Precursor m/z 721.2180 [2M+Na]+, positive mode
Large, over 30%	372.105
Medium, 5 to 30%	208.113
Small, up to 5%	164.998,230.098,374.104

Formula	C18H20FNO3S
Smiles	CC(C)(C(=O)NCCS(=O)(=O)c1ccccc1)c1ccccc1F
Instrument	Bruker timsTOF Pro 2
Collision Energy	60 eV
Ccs	261.7
